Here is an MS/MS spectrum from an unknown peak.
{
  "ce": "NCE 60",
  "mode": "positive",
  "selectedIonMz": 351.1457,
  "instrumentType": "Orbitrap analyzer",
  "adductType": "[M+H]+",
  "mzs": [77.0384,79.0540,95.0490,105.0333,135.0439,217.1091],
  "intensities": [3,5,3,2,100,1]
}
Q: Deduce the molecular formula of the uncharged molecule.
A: C19H18N4O3
Q: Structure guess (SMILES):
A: c12ccc(CNc3cc(-c4cccc(OC)c4)nc(N)n3)cc1OCO2
